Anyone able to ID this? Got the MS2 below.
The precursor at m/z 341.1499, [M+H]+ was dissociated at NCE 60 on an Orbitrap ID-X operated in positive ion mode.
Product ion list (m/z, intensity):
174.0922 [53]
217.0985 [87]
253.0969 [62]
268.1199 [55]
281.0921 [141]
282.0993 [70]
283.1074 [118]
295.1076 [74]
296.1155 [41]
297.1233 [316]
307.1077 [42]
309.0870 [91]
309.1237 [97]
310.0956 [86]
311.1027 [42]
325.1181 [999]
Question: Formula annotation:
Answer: C19H20N2O4
Question: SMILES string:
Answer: COc1cc(N)c(-c2ccc3cc(OC)c(OC)cc3n2)cc1OC
